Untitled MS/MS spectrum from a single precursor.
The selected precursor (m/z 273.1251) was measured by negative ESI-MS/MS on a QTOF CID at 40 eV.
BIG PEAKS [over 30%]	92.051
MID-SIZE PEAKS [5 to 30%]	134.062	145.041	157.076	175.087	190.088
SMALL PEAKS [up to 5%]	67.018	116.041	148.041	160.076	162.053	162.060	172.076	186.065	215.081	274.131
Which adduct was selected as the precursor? [M-H]-. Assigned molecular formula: C15H18N2O3. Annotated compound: N-[2-(cyclopropylcarbamoyl)phenyl]oxolane-2-carboxamide. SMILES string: O=C(NC1CC1)c1ccccc1NC(=O)C1CCCO1.
